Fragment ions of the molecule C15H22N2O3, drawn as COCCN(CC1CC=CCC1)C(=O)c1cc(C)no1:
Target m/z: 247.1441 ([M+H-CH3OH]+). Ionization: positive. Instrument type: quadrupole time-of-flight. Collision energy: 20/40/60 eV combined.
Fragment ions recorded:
S (above 30% of base peak): m/z 95.0858 [C7H11+] 153.0667 [C7H9N2O2+] 247.1446 [C14H19N2O2+]
M (5-30%): m/z 77.0392 82.0290 [C4H4NO+] 110.0247 [C5H4NO2+]
W (below 5%): m/z 65.0398 [C5H5+] 67.0543 [C5H7+] 79.0558 [C6H7+] 91.0550 [C7H7+] 93.0698 [C7H9+] 166.1222 [C10H16NO+]
